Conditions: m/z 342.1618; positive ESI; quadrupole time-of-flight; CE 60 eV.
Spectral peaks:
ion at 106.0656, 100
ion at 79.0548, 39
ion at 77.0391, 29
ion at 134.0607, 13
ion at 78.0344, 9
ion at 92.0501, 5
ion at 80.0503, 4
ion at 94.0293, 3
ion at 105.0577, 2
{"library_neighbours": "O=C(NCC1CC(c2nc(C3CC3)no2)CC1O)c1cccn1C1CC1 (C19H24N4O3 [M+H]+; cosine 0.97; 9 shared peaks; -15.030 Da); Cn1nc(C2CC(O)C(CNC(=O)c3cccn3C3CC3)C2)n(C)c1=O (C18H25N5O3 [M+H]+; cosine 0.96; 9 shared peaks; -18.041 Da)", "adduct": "[M+H]+", "candidate_formulas": "C19H20FN3O2 (+1.7 ppm), C17H25FNO3P (-3.2 ppm), C15H29Cl2NO3 (+6.1 ppm), C13H25ClFN3O4 (+8.1 ppm), C9H24ClN9OS (+9.4 ppm); 44 CHNOPSFCl formulas within 10 ppm", "formula": "C19H20FN3O2", "smiles": "c1(F)ccccc1N1CCC(N(C)C(=O)c2cccn2C2CC2)C1=O"}
